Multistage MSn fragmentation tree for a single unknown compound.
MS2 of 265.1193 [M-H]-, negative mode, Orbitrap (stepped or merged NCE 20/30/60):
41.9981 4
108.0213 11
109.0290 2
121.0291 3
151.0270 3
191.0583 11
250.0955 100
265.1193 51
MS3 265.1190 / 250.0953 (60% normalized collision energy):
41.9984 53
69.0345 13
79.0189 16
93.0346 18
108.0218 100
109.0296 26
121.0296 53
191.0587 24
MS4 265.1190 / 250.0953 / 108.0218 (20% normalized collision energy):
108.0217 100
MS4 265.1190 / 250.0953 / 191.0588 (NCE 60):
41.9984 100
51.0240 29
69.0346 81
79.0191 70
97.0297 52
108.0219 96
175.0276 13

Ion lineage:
C13H17N2O4-, minus CH3 gives C12H14N2O4-, minus C6H10N2O2 gives C6H4O2-
C13H17N2O4-, minus CH3 gives C12H14N2O4-, minus C2H5NO gives C10H9NO3-
Top-ranked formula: C13H18N2O4. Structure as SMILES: O1CCNCC1CNC(=O)c1cc(OC)ccc1O.
